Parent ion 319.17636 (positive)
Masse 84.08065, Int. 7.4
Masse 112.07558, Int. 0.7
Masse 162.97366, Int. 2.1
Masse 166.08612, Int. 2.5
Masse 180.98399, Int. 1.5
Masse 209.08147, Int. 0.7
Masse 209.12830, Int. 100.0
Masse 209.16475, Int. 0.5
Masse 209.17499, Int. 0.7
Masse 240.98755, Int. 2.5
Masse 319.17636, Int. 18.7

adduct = [M+H]+
neutral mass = 318.1692
formula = C16H22N4O3
smiles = Cc1ccc(OC2CCCN(C(=O)C3CC(=O)N(C)C3)C2)nn1
instrument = Orbitrap ID-X
collision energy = NCE 15
